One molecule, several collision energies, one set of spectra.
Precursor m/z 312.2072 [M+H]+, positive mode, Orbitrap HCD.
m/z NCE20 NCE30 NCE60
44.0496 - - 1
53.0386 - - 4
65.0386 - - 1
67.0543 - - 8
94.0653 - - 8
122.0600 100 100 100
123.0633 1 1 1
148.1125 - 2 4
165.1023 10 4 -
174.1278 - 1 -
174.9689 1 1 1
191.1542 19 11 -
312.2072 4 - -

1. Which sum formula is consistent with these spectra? C19H25N3O
2. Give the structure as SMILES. CCc1ccc(C2CN(C(=O)c3cc(C)[nH]c3C)CCN2)cc1
